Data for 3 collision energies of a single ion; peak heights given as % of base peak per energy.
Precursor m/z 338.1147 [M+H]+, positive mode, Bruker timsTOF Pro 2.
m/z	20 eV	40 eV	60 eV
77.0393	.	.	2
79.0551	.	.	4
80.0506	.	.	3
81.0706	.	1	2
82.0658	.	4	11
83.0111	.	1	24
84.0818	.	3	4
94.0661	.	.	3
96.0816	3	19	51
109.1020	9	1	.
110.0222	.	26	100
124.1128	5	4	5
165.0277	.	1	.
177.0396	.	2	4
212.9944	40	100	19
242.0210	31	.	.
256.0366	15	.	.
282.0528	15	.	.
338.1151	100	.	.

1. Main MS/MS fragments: 282.0528 C9H11F3N3O2S+, 256.0366 C7H9F3N3O2S+, 242.0210 C6H7F3N3O2S+, 212.9944 C5H4F3N2O2S+, 96.0816 C6H10N+, 83.0111 C2H2F3+, 82.0658 C5H8N+
2. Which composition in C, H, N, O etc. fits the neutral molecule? C13H18F3N3O2S
3. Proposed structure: C1C(C2CC2)CCCN1S(=O)(=O)c1cnn(CC(F)(F)F)c1
